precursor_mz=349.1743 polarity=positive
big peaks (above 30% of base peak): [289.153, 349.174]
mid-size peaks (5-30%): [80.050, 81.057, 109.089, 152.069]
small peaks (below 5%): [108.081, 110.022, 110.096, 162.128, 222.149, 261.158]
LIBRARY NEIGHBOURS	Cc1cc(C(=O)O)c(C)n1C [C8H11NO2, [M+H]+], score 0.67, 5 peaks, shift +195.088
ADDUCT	[M+H]+
NEUTRAL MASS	348.1661
CANDIDATE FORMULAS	C16H23F3N2O3 (+2.7 ppm), C11H24ClF3N6O (+5.2 ppm), C11H22ClFN10 (-9.0 ppm); 56 CHNOPSFCl formulas within 10 ppm
FORMULA	C16H23F3N2O3
FRAGMENTS	289.153 C14H20F3N2O+, 152.069 C6H9F3N+, 80.050 C5H6N+
SMILES	COC(=O)C1C2CCCC2CN1C1CCCN(CC(F)(F)F)C1=O
INSTRUMENT	Bruker timsTOF Pro 2
COLLISION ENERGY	stepped 20/40/60 eV
CCS	174.1
